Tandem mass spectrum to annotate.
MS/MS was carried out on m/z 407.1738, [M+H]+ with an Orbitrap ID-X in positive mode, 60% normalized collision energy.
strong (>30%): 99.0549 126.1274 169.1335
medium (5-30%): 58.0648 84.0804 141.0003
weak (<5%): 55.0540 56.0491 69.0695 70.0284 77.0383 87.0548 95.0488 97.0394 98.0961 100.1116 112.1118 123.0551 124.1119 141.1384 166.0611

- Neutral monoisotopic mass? 406.1675
- Which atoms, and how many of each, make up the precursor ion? C19H27N4O4S+
- What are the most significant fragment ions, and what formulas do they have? 169.1335 C9H17N2O+, 141.0003 C6H5O2S+, 126.1274 C8H16N+, 99.0549 C4H7N2O+, 84.0804 C5H10N+, 58.0648 C3H8N+, 55.0540 C4H7+
- To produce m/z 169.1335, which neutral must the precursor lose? C10H10N2O3S
- List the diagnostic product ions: 84.0804 = tetrahydropyridinium (piperidine type); 77.0383 = phenyl
- What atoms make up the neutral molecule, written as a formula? C19H26N4O4S
- Chemical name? 3-[2-(BENZENESULFONYL)ETHYL]-N-[2-(4-METHYLPIPERIDIN-1-YL)ETHYL]-1,2,4-OXADIAZOLE-5-CARBOXAMIDE
- Connectivity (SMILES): CC1CCN(CCNC(=O)c2nc(CCS(=O)(=O)c3ccccc3)no2)CC1
